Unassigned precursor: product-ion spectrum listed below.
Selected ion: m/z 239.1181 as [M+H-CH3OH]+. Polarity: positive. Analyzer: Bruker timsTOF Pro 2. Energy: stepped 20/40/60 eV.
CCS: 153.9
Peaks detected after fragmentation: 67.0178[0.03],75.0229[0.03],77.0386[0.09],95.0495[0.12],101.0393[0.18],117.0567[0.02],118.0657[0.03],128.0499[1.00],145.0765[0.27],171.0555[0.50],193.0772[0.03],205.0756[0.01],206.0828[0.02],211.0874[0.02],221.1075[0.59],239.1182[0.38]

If [M+H-CH3OH]+ is correct, the neutral compound is 239.1181 + 31.0189 = 270.1370 Da.
Exam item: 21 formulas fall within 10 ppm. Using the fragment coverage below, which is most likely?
C7H20FN6O2P +0.4 ppm, 96%
C16H18N2O2 +0.8 ppm, 99%
C9H15FN8O +6.5 ppm, 79%
C9H23N2O5P +9.6 ppm, 83%
Result: C16H18N2O2 explains the most MS/MS signal at +0.8 ppm, RDBE 9.
Product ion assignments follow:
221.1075 C15H13N2+, loss of water (H2O)
171.0555 C10H7N2O+, loss of C5H8
145.0765 C9H9N2+, loss of C6H6O
128.0499 C9H6N+, loss of C6H9NO
95.0495 C6H7O+, loss of C9H8N2
77.0386 C6H5+, loss of C9H10N2O; phenyl
67.0178 C4H3O+, loss of C11H12N2
Substructures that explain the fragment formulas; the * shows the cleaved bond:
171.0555 *C(=O)Nc1cc2ccccc2cn1
145.0765 *Nc1cc2ccccc2cn1
128.0499 *c1cc2ccccc2cn1
95.0495 *C(=O)CC1(*)CCC1
Annotation: COC1(CC(=O)Nc2cc3ccccc3cn2)CCC1, C16H18N2O2
